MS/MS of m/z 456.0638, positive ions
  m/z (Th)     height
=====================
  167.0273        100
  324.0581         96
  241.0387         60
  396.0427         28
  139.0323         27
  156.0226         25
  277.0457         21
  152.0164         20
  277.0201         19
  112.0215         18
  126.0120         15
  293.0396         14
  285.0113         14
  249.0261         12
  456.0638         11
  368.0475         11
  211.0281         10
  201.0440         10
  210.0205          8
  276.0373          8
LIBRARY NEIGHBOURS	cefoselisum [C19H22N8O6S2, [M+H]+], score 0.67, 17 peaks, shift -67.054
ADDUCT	[M+H]+
FORMULA	C16H17N5O7S2
FRAGMENTS	396.0427 C14H14N5O5S2+; 324.0581 C12H14N5O2S2+; 241.0387 C8H9N4O3S+; 167.0273 C7H7N2OS+; 156.0226 C5H6N3OS+
NEUTRAL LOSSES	C2H4O2 (acetic acid) to 396.0427
NAME	cefotaxime
SMILES	CON=C(C(=O)NC1C(=O)N2C(C(=O)O)=C(COC(C)=O)CSC12)c1csc(N)n1
REPORTED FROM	Melodinus khasianus, Melodinus cochinchinensis
INSTRUMENT	Orbitrap ID-X
COLLISION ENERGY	NCE 15%
